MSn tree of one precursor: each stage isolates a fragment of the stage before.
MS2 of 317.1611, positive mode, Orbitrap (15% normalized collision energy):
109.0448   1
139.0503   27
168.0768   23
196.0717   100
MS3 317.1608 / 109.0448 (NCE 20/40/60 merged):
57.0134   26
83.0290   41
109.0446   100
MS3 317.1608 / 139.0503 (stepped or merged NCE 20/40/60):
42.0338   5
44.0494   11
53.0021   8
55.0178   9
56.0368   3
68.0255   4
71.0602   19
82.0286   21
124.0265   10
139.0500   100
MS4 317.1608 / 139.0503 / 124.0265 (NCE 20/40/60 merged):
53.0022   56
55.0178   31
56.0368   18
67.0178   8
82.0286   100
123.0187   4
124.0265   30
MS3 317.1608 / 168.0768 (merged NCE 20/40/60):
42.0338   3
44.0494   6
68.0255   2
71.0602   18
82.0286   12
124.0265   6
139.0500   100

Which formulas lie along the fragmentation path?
C16H21N4O3+, minus C10H14N2O gives C6H7N2O2+, minus CH3 gives C5H4N2O2+
C16H21N4O3+, minus C9H11NO gives C7H10N3O2+
adduct	[M+H]+
formula	C16H20N4O3
smiles	COc1nn(C)cc1C(=O)NCC(=O)Nc1cccc(C)c1C
